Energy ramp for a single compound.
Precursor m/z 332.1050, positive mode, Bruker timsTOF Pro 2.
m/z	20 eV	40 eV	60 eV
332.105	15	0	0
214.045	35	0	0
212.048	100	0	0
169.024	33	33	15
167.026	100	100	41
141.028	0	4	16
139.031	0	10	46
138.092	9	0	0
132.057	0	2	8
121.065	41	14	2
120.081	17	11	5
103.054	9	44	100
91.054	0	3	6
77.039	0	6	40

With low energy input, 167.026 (C9H8ClO+) is the prominent product ion; with high energy input, 103.054 (C8H7+) is.
adduct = [M+H]+
fragments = 212.048 C10H11ClNO2+, 167.026 C9H8ClO+, 139.031 C8H8Cl+, 121.065 C8H9O+, 120.081 C8H10N+, 103.054 C8H7+, 77.039 C6H5+
formula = C18H18ClNO3
smiles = O=C(Cc1cc(Cl)cc2c1OCC2)NC(CO)c1ccccc1
